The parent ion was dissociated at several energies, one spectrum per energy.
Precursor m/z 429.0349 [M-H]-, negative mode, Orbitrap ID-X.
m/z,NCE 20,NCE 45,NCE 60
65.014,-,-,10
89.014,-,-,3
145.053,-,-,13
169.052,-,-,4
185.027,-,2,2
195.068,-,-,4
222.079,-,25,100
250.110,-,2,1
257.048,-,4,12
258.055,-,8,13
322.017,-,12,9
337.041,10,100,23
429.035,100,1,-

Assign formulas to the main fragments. 337.041 C15H14ClN2O3S-
Deduce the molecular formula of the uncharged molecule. C17H19ClN2O5S2
Structure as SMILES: COc1ccc(S(=O)(=O)Nc2ccc(Cl)c(N3CCCS3(=O)=O)c2)cc1C
